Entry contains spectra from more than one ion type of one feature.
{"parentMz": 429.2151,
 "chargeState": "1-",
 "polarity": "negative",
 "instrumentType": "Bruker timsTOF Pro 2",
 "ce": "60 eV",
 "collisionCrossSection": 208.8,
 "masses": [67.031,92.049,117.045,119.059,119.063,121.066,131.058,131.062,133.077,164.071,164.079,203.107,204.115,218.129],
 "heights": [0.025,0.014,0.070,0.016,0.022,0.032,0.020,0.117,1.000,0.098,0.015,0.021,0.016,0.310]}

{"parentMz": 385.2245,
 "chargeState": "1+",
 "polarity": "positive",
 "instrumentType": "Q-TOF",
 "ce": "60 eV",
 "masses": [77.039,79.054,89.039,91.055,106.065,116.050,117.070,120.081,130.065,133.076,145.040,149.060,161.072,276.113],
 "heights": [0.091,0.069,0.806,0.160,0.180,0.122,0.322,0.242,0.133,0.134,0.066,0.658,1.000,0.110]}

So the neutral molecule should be 384.2169 from 429.2151 as [M+HCOO]-; 384.2172 from 385.2245 as [M+H]+.
Elemental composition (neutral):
C21H28N4O3
Write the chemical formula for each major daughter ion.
from the [M+H]+ precursor, 161.072 C9H9N2O+, 149.060 C9H9O2+, 120.081 C8H10N+, 106.065 C7H8N+, 89.039 C7H5+
Write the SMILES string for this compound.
COCc1ccc(C(=O)NCC2CCn3ncc(C(=O)NC(C)C)c3C2)cc1
